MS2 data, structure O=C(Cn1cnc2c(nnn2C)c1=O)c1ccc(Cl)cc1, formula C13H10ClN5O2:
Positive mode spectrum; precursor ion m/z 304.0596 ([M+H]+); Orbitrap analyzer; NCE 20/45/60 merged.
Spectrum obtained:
57.044:30 82.040:59 117.057:46 125.015:803[C7H6Cl+] 138.994:62[C7H4ClO+] 152.026:96 153.010:397[C8H6ClO+] 179.037:23 180.021:56 182.067:25 207.032:24 304.060:999[C13H11ClN5O2+]
